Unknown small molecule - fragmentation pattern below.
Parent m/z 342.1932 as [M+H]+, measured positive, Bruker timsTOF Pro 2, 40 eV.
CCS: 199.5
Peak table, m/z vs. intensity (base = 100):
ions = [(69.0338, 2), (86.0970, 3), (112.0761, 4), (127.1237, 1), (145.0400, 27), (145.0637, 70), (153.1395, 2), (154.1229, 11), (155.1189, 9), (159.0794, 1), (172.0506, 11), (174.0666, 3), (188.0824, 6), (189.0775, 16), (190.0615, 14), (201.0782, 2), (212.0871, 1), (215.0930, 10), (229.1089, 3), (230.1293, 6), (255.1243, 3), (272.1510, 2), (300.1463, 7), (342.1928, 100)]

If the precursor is [M+H]+, then M = 342.1932 - 1.0073 = 341.1859 Da.
Against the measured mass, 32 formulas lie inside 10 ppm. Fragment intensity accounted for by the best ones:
C9H25FN9O2P +1.9 ppm, 86%
C18H23N5O2 +2.2 ppm, 99%
C13H24ClN9 +4.7 ppm, 95%
C13H21F2N9 -8.4 ppm, 80%
C16H22F3N5 +9.4 ppm, 89%
C18H23N5O2 explains m/z 155.1189 as C8H15N2O+, a fragment for which C13H24ClN9 has no subformula.
Fragment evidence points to C18H23N5O2; deviation +2.2 ppm, 10 rings plus double bonds.
Assign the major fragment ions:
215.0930 C11H11N4O+, loss of C7H13NO
189.0775 C9H9N4O+, loss of C9H15NO
172.0506 C9H6N3O+, loss of C9H18N2O
154.1229 C9H16NO+, loss of C9H8N4O
145.0637 C10H9O+, loss of C8H15N5O
Taken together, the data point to CCCN1CCN(C(=O)c2ccc(-n3cnnc3)cc2)C(C)(C)C1=O (C18H23N5O2).
